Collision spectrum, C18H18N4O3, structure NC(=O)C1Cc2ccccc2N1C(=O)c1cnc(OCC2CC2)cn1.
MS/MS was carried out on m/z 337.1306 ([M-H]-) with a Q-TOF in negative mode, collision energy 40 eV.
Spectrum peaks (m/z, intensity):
peak_mz	95.026	116.051	144.045	149.072	164.010	208.051	210.068	238.064
abundance	24	33	100	38	36	26	40	62
Ion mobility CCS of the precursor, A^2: 190.3
